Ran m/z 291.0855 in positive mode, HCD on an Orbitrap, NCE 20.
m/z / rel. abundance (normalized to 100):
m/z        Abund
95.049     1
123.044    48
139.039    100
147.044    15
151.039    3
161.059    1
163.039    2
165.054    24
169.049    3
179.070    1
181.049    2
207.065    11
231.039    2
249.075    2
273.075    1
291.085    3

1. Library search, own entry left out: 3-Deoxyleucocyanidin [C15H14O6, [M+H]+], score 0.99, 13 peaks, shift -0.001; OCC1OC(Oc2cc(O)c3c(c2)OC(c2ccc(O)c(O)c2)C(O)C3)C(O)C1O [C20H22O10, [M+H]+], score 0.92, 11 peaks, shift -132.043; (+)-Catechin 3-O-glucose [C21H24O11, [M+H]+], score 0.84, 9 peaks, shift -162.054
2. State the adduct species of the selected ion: [M+H]+
3. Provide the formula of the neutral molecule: C15H14O6
4. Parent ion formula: C15H15O6+
5. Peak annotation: 165.054 C9H9O3+; 147.044 C9H7O2+; 139.039 C7H7O3+; 123.044 C7H7O2+
6. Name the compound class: Flavonoids / Flavans
7. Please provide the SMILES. c1c(O)cc(O)c2c1OC(c1ccc(O)c(O)c1)C(O)C2
8. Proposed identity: (+)-catechin
9. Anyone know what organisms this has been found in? Camellia sinensis, Vitis vinifera, Malus pumila, Malus domestica and others
